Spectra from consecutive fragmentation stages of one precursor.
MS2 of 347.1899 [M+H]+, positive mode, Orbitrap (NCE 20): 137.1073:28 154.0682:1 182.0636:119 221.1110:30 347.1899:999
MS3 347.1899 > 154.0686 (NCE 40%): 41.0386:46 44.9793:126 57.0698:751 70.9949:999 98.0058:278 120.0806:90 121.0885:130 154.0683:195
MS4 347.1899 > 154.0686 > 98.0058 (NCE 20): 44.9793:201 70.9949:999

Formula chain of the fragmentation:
C18H27N4OS+ -(C10H15N3O)-> C8H12NS+ -(C4H8)-> C4H4NS+
1. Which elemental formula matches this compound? C18H26N4OS
2. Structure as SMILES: Cc1nc(C(C)(C)C)sc1C(=O)N(C)Cc1cnc(C(C)C)nc1
